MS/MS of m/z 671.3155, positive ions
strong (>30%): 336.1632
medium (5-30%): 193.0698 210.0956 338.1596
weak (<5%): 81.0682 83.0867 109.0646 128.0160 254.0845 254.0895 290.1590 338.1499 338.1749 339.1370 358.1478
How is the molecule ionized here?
[2M+H]+
From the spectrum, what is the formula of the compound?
C18H25NO3S
Formula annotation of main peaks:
336.1632 C18H26NO3S+; 210.0956 C11H16NOS+
What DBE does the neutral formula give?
7
Output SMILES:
O=C(NC1CCC(C(=O)O)CC1)c1csc(C2CCCCC2)c1
MS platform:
Bruker timsTOF Pro 2
Collision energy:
stepped 20/40/60 eV
Collision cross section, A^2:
280.0
